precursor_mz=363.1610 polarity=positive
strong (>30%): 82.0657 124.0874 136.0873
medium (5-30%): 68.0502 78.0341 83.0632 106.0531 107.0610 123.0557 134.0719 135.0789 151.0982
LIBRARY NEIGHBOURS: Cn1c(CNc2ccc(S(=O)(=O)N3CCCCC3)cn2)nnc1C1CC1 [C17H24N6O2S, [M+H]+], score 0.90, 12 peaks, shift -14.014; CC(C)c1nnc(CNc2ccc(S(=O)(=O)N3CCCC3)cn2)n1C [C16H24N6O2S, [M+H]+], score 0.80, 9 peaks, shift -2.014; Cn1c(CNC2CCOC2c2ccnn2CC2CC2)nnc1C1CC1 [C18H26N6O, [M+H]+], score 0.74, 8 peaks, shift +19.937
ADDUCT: [M+H]+
NEUTRAL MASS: 362.1525
FORMULA: C16H22N6O2S
FRAGMENTS: 151.0982 C7H11N4+; 136.0873 C7H10N3+; 124.0874 C6H10N3+; 106.0531 C6H6N2+; 68.0502 C4H6N+
SMILES: Cn1c(CNc2ccc(S(=O)(=O)N3CCCC3)cn2)nnc1C1CC1
INSTRUMENT: Bruker timsTOF Pro 2
COLLISION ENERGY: 60 eV
